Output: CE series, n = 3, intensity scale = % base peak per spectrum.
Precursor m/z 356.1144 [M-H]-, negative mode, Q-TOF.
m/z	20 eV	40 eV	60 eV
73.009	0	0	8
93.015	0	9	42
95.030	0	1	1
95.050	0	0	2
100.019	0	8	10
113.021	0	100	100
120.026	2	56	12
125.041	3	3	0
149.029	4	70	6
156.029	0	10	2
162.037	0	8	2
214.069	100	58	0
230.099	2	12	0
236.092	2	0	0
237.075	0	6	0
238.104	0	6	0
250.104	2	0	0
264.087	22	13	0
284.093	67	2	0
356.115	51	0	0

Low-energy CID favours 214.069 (C10H10F2NO2-), whereas high-energy CID favours 113.021 (C6H3F2-).
Fragments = 284.093 C14H16F2NOS-, 230.099 C11H14F2NO2-, 214.069 C10H10F2NO2-, 120.026 C7H3FN-, 113.021 C6H3F2-
Formula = C17H21F2NO3S
Name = 3-{N-[(2,3-difluorophenyl)methyl]-2-(thian-4-yl)acetamido}propanoic acid
Smiles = OC(=O)CCN(Cc1cccc(F)c1F)C(=O)CC1CCSCC1
